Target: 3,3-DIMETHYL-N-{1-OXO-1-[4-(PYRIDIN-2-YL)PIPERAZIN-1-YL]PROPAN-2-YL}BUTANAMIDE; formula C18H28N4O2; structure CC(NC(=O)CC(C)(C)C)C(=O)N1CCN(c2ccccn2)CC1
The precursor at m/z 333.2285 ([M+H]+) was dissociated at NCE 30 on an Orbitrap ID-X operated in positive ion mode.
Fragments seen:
m_z: [44.0493, 121.0756, 142.1223, 163.0752, 164.1179, 170.1173, 235.1553, 333.2270]
abundance: [10, 12, 9, 3, 100, 9, 5, 3]
